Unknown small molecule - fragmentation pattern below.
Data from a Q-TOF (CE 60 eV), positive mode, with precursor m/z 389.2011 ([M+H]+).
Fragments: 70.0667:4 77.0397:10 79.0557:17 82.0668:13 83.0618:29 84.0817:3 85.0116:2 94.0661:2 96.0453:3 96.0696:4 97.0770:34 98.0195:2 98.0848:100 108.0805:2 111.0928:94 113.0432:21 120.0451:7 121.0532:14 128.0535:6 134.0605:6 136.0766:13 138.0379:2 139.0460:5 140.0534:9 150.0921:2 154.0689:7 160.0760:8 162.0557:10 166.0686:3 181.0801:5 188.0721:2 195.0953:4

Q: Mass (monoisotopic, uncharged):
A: 388.1933
Q: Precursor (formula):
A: C20H29N4O2S+
Q: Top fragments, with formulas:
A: 111.0928 C6H11N2+, 98.0848 C5H10N2+, 97.0770 C5H9N2+, 83.0618 C4H7N2+, 79.0557 C6H7+
Q: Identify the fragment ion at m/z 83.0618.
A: C4H7N2+
Q: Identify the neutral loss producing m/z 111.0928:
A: C14H18N2O2S
Q: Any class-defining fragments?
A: 77.0397 = phenyl
Q: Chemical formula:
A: C20H28N4O2S
Q: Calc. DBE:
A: 9
Q: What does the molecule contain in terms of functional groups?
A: amide, methoxy, tertiary amine, benzene ring, piperazine, thiazole
Q: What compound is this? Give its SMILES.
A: COc1ccccc1NC(=O)CN1CCN(Cc2ncc(C(C)C)s2)CC1
